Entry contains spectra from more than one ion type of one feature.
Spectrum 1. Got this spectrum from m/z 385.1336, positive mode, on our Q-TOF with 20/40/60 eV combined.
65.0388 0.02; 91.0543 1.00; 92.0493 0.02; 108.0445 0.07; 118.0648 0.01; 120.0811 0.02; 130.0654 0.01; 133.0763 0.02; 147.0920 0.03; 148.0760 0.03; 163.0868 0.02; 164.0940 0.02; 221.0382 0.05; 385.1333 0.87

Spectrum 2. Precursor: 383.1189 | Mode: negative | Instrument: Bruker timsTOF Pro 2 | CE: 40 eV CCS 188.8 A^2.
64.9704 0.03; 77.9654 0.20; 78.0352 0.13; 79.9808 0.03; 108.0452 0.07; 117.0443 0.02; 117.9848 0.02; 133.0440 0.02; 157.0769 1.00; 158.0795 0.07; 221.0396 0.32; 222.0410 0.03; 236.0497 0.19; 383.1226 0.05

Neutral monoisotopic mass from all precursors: 384.1263 from 385.1336 as [M+H]+, 384.1262 from 383.1189 as [M-H]-.
1. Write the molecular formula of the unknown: C19H20N4O3S
2. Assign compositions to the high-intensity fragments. from the [M+H]+ precursor, 221.0382 C10H9N2O2S+; 147.0920 C9H11N2+; 108.0445 C6H6NO+; 91.0543 C7H7+
3. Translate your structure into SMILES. O=S(=O)(NC1CCOC1c1cccnc1)c1cnn(Cc2ccccc2)c1
